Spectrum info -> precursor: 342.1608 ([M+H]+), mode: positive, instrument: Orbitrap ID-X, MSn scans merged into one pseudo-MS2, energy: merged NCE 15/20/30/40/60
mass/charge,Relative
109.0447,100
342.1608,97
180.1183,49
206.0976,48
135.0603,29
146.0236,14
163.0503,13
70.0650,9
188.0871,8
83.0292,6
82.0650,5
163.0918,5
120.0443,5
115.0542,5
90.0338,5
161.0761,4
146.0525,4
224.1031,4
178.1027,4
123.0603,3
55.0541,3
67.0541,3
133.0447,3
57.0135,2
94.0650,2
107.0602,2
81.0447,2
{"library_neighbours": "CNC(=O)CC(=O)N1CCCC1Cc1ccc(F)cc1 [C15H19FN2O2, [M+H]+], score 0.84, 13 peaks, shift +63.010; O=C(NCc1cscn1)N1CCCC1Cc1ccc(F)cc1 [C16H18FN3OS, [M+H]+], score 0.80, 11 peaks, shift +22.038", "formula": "C19H20FN3O2", "smiles": "NC(=O)c1ccc(NC(=O)N2CCCC2Cc2ccc(F)cc2)cc1"}
